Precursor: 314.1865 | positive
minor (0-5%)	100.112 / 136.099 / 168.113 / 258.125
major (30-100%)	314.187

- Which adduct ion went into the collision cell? [M+H]+
- Suggest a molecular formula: C18H23N3O2
- Groups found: amide; alcohol; benzene ring; pyrazole
- Report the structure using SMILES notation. Cn1nc(C(C)(C)C)cc1C(=O)N1CC(CO)c2ccccc21
- MS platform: Orbitrap ID-X
- Which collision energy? 20% (normalized)
